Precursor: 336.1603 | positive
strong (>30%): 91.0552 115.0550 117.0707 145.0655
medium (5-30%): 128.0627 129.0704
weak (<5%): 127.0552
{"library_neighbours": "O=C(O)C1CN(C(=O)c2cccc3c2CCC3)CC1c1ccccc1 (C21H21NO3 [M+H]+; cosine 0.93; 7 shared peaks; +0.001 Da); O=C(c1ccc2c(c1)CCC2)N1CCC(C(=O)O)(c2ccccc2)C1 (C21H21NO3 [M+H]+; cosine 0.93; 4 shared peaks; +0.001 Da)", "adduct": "[M+H]+", "neutral_mass": "335.1521", "candidate_formulas": "C21H21NO3 (+2.6 ppm), C15H23F2NO5 (-4.2 ppm), C11H25N7OS2 (-9.5 ppm), C14H26NO6P (+9.7 ppm); 43 CHNOPSFCl formulas within 10 ppm", "formula": "C21H21NO3", "groups": "carboxylic acid, amide, benzene ring, pyrrolidine", "smiles": "c1ccccc1C1CN(C(=O)c2ccc3c(c2)CCC3)CC1C(=O)O", "instrument": "Bruker timsTOF Pro 2", "collision_energy": "60 eV", "ccs": "184.3"}
